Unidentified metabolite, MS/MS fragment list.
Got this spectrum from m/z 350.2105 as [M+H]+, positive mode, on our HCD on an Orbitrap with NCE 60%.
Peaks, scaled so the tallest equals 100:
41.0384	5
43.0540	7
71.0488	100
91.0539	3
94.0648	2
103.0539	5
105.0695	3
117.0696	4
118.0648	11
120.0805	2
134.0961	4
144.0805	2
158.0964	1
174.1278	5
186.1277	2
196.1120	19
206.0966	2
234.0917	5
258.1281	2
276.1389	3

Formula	C23H27NO2
Smiles	CC1(c2ccccc2)CC(C)(C)N(C(=O)C2CCCO2)c2ccccc21
Name	2,2,4-trimethyl-4-phenyl-1-(tetrahydro-2-furanylcarbonyl)-1,2,3,4-tetrahydroquinoline
